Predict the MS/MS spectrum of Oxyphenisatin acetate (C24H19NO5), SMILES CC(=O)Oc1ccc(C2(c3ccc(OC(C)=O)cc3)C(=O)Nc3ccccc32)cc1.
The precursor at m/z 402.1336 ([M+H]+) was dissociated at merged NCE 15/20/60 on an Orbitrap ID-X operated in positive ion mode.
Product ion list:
196.0758 25 "C13H10NO+" / 197.0601 3 / 223.0626 2 "C14H9NO2+" / 224.0707 100 "C14H10NO2+" / 266.0811 15 "C16H12NO3+" / 402.1339 5 "C24H20NO5+".
